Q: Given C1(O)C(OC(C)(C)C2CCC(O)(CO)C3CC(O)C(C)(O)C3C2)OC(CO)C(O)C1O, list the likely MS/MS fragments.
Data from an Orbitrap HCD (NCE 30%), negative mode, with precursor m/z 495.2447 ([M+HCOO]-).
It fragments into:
ProductMz, Height %, ion
44.9978, 100, CHO2-
59.0135, 15, C2H3O2-
71.0135, 22, C3H3O2-
89.0241, 22, C3H5O3-
101.0241, 23, C4H5O3-
113.0242, 17, C5H5O3-
161.0452, 41, C6H9O5-
449.2381, 39, C21H37O10-
